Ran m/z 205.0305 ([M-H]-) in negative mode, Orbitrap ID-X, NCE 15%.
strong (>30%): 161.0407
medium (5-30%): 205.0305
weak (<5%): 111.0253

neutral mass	206.0379
candidate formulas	C8H12Cl2N2 (+0.1 ppm), C9H9F3S (+0.3 ppm), C11H7FO3 (-0.7 ppm), C6H8ClFN4O (+3.4 ppm); 7 CHNOPSFCl formulas within 5 ppm
formula	C11H7FO3
precursor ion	C11H6FO3-
fragments	161.0407 C10H6FO-, 111.0253 C6H4FO-
smiles	O=C(O)c1cc(F)ccc1-c1ccoc1
name	5-fluoro-2-(furan-3-yl)benzoic acid
